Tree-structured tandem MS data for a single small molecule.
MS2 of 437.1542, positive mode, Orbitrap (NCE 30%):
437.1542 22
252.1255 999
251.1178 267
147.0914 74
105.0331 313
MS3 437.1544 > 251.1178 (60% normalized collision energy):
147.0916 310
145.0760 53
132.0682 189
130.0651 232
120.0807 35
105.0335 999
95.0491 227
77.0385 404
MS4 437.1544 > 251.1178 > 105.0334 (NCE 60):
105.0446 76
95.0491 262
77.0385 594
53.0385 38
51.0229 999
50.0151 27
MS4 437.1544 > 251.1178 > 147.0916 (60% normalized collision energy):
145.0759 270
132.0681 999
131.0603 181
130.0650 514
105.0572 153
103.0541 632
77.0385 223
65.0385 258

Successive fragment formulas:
C24H25N2O4S+ -(C8H10O3S)-> C16H15N2O+ -(C9H10N2)-> C7H5O+
C24H25N2O4S+ -(C8H10O3S)-> C16H15N2O+ -(C7H4O)-> C9H11N2+
{"adduct": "[M+H]+", "formula": "C24H24N2O4S", "smiles": "O=C(c1ccccc1)N1CCCc2cc(NS(=O)(=O)CCOc3ccccc3)ccc21"}
